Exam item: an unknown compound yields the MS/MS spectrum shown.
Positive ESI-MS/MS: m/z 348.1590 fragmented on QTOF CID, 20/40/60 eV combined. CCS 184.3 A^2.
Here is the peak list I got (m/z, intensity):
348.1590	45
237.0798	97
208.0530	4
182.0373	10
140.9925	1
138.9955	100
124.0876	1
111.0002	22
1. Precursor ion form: [M+H]+
2. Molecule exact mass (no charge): 347.1513
3. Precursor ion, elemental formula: C17H23ClN5O+
4. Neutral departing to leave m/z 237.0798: C5H9N3
5. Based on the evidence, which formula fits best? C17H22ClN5O
6. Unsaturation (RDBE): 9
7. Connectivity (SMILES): CCn1c(C)nnc1CN1CCN(C(=O)c2ccc(Cl)cc2)CC1
